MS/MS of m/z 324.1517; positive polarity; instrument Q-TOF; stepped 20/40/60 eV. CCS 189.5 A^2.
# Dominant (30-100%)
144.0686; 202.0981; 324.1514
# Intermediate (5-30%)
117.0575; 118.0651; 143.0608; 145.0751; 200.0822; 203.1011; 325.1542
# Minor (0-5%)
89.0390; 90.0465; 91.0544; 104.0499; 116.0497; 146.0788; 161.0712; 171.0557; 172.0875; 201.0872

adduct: [M+H]+
formula: C19H18FN3O
smiles: CC(c1ccc(F)cc1)N(C)C(=O)c1ccc(-n2ccnc2)cc1
